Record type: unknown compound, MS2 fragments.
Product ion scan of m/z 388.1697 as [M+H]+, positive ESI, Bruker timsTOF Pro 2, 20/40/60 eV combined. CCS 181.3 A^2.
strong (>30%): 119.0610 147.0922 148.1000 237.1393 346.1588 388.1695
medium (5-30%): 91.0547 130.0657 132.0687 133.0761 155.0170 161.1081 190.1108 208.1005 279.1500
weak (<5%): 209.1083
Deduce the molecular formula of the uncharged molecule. C20H25N3O3S. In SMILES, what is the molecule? CN(C)S(=O)(=O)c1cccc(CN2CCCN(C(C)=O)c3ccccc32)c1.
